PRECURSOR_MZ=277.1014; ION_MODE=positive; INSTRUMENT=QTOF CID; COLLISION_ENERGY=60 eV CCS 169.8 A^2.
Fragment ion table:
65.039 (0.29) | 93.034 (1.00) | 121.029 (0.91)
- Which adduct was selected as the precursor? [M+H]+
- what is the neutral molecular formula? C14H16N2O2S
- Molecular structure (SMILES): CC(C)COc1ccc(C(=O)Nc2nccs2)cc1
- What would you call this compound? 4-(2-methylpropoxy)-N-(1,3-thiazol-2-yl)benzamide
